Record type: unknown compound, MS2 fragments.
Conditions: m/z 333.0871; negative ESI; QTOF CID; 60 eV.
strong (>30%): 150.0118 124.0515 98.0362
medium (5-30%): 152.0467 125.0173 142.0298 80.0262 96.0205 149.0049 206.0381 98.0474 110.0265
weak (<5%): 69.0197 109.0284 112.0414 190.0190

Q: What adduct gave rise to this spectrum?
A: [M-H]-
Q: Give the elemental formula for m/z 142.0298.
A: C9H4NO-
Q: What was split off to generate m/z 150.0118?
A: C6H9N5O2
Q: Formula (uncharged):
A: C14H15ClN6O2
Q: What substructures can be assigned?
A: amide, benzene ring, aryl chloride
Q: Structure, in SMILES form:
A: c12ccc(Cl)cc1CN(C(=O)C(C)NC(=O)Cn1cnnn1)C2
